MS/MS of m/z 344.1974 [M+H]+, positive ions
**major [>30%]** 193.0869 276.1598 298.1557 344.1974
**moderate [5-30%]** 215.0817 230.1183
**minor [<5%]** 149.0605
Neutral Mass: 343.1896
Formula: C19H25N3O3
Neutral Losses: C2H6O (ethanol) to 298.1557
Groups: amide; methoxy; benzene ring; piperidine; imidazole
Smiles: CCOCc1cc(C(=O)N2CCCC(n3ccnc3)C2)ccc1OC
Instrument: Bruker timsTOF Pro 2
Collision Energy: 20 eV
Ccs: 177.9
